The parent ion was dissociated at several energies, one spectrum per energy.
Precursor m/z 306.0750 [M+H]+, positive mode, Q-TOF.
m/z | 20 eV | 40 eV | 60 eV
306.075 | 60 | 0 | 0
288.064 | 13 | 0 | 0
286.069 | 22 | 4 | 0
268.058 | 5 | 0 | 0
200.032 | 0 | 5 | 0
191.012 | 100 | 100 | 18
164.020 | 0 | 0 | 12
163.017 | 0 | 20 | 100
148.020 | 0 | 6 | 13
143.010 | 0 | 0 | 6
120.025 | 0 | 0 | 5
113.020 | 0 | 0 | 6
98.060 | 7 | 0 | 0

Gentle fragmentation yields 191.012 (C8H3F4O+) as the main ion, while stronger fragmentation makes 163.017 (C7H3F4+) the main ion.
Question: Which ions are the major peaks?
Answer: 288.064 C13H10F4NO2+; 286.069 C13H11F3NO3+; 191.012 C8H3F4O+; 163.017 C7H3F4+
Question: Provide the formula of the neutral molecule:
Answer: C13H11F4NO3
Question: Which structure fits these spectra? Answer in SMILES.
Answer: c1(F)ccc(C(=O)N2CCC(C(=O)O)C2)c(C(F)(F)F)c1
Question: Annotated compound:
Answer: 1-[4-fluoro-2-(trifluoromethyl)benzoyl]pyrrolidine-3-carboxylic acid
